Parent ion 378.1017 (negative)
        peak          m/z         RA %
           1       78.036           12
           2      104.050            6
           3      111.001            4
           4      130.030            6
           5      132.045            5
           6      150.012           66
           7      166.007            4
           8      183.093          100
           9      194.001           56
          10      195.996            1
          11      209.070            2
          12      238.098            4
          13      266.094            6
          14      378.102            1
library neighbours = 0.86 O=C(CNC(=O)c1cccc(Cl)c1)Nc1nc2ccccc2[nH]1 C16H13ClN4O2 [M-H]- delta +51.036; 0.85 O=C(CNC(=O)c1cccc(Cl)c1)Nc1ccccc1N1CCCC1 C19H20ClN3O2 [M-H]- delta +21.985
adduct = [M-H]-
candidate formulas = C21H18ClN3O2 (+0.6 ppm), C17H19FN3O4P (-2.0 ppm), C13H22ClN5O4S (+2.3 ppm), C10H19FN9O2PS (-3.8 ppm), C11H24ClFN3O6P (+3.8 ppm); 125 CHNOPSFCl formulas within 10 ppm
formula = C21H18ClN3O2
precursor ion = C21H17ClN3O2-
fragments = 266.094 C15H12N3O2-, 194.001 C9H5ClNO2-, 183.093 C12H11N2-, 150.012 C8H5ClN-, 78.036 C5H4N-
smiles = c1c(Cl)cccc1C(=O)NCC(=O)Nc1ccc(Cc2ccncc2)cc1
instrument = Bruker timsTOF Pro 2
collision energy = 40 eV
ccs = 202.2
